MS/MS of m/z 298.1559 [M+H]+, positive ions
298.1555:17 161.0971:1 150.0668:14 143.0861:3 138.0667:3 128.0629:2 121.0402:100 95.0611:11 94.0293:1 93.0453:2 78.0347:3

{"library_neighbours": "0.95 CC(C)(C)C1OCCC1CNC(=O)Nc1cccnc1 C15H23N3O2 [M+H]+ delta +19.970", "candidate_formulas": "C15H24NO3P (-2.5 ppm), C17H19N3O2 (+3.0 ppm), C11H21F2N3O4 (-4.7 ppm), C12H25FNO4P (-6.4 ppm); 22 CHNOPSFCl formulas within 10 ppm", "formula": "C17H19N3O2", "smiles": "O=C(NCC1CCOC1c1ccccc1)Nc1cccnc1", "instrument": "Bruker timsTOF Pro 2", "collision_energy": "20/40/60 eV combined", "ccs": "173.2"}
